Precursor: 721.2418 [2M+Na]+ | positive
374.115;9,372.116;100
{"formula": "C17H20FN3O2S", "instrument": "Bruker timsTOF Pro 2", "collision_energy": "20 eV", "ccs": "255.7"}
